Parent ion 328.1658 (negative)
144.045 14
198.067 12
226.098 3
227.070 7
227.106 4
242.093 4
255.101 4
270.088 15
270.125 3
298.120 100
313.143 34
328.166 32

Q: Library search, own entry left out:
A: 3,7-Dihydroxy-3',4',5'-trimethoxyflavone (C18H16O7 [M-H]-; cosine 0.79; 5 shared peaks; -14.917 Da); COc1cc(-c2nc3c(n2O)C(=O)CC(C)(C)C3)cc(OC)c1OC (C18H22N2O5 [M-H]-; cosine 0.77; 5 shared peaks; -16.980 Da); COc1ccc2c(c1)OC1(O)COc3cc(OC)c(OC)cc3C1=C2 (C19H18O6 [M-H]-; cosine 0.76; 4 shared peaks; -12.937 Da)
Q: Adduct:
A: [M-H]-
Q: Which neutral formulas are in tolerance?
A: C13H24ClN7O (0.0 ppm), C12H24N7O2P (+0.5 ppm), C18H23N3O3 (-2.6 ppm), C10H25ClFN7O2 (-3.5 ppm), C11H23N9OS (-4.7 ppm); 17 CHNOPSFCl formulas within 5 ppm
Q: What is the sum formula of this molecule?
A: C18H23N3O3
Q: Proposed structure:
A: COc1cc(Nc2cc(C3CCC3)nc(C)n2)cc(OC)c1OC
Q: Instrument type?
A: Orbitrap ID-X, MSn scans merged into one pseudo-MS2
Q: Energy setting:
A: stepped or merged NCE 20/30/40/60
